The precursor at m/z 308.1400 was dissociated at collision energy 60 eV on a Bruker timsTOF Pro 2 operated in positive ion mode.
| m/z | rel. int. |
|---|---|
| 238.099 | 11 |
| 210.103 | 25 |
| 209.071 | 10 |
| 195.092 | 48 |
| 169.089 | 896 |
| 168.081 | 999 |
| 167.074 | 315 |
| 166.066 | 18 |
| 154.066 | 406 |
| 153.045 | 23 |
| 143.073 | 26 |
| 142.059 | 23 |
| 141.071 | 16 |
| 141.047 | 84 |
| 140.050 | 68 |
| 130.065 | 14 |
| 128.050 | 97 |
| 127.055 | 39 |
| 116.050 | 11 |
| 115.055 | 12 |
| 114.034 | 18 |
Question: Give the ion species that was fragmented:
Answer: [M+H]+
Question: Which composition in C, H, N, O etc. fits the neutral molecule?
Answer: C18H17N3O2
Question: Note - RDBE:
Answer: 12
Question: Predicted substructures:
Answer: benzene ring; pyridine
Question: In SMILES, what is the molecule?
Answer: c1ccc2c(-c3nc(C4CCOC4)no3)cc(C3CC3)nc2c1
Question: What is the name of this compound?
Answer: 2-cyclopropyl-4-[3-(oxolan-3-yl)-1,2,4-oxadiazol-5-yl]quinoline
